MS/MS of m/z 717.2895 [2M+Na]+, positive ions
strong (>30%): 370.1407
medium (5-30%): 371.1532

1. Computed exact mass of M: 347.1513
2. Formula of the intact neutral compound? C17H22ClN5O
3. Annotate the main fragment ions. 370.1407 C17H22ClN5NaO+
4. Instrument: Bruker timsTOF Pro 2
5. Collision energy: 20/40/60 eV combined
6. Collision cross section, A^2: 273.6
